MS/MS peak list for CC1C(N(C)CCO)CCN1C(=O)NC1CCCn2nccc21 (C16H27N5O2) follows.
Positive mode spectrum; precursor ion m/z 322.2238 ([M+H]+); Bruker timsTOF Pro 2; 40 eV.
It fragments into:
strong (>30%): 121.077 [C7H9N2+]
medium (5-30%): 84.082 [C5H10N+] 164.083 [C8H10N3O+] 185.130 [C9H17N2O2+]
weak (<5%): 94.066 [C6H8N+] 142.124 [C8H16NO+] 157.098 [C7H13N2O2+]
Collision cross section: 179.2
